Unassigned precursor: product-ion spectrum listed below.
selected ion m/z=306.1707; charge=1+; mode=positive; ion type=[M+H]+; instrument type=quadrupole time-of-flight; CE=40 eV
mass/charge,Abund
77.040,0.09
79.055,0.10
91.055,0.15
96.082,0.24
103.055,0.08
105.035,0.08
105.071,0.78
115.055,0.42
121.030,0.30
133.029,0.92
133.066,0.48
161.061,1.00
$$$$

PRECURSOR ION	C17H24NO4+
DIAGNOSTIC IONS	105.035 = benzoyl; 77.040 = phenyl
FORMULA	C17H23NO4
RDBE	7
SMILES	c1cccc(OCC=C)c1C(=O)N1CCC(CO)(OC)CC1
NAME	{4-methoxy-1-[2-(prop-2-en-1-yloxy)benzoyl]piperidin-4-yl}methanol
